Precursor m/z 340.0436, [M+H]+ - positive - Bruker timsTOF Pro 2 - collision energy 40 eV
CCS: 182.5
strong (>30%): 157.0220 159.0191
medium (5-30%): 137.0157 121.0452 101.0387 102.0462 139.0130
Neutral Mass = 339.0357
Candidate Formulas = C13H17Cl2FNO2P (+1.5 ppm), C13H11ClFN5OS (+1.9 ppm), C13H5F4N5O2 (-4.8 ppm), C8H17ClF2N3O3PS (-6.4 ppm), C10H15ClN3O6P (-7.0 ppm); 105 CHNOPSFCl formulas within 10 ppm
Formula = C13H11ClFN5OS
Fragments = 157.0220 C8H7ClF+; 137.0157 C8H6Cl+; 121.0452 C8H6F+; 101.0387 C8H5+
Smiles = c1ncnn1Cc1nnc(SCCc2c(F)cccc2Cl)o1
